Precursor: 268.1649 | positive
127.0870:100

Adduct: [M+H]+
Candidate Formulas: C13H21N3O3 (-2.5 ppm), C13H24ClF2N (+4.1 ppm), C9H17N9O (+7.6 ppm), C9H25N5S2 (+9.3 ppm); 11 CHNOPSFCl formulas within 10 ppm
Formula: C13H21N3O3
Groups: urea
Smiles: Cc1cc(CN(C)C(=O)NC(C)C2CCCO2)no1
Instrument: Bruker timsTOF Pro 2
Collision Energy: 20 eV
Ccs: 158.2
